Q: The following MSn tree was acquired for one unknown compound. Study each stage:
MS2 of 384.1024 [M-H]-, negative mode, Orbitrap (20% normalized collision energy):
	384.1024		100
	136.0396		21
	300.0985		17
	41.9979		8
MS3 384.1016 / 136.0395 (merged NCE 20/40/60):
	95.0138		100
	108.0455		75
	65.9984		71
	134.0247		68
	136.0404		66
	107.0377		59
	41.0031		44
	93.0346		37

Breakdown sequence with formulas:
C19H18N3O4S-, minus C12H12N2O2S gives C7H6NO2-
Elemental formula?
C19H19N3O4S
Inferred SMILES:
O=C(NC1CC2CC1N(C(=O)Nc1ccc3c(c1)OCO3)C2)c1cccs1
